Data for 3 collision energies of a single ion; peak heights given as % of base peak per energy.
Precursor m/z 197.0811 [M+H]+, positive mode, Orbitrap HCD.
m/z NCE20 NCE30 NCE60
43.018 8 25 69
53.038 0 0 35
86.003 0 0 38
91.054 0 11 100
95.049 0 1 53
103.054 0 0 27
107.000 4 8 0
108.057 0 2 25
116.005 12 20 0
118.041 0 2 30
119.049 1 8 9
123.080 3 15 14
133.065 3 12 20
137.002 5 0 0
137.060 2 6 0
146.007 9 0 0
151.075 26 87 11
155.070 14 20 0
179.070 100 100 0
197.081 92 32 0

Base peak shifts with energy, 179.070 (C10H11O3+) first, then 91.054 (C7H7+) at the top of the ramp.
1. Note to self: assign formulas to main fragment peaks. 179.070 C10H11O3+; 155.070 C8H11O3+; 151.075 C9H11O2+; 133.065 C9H9O+; 123.080 C8H11O+; 118.041 C8H6O+; 108.057 C7H8O+; 103.054 C8H7+
2. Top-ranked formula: C10H12O4
3. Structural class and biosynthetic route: Polyketides / Phloroglucinols
4. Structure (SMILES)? COc1cc(O)c(C(C)=O)c(OC)c1
5. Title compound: Xanthoxylin
6. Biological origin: Croton nepetifolius, Sebastiania schottiana, Zanthoxylum piasezkii, Plagiochila fasciculata and 21 more
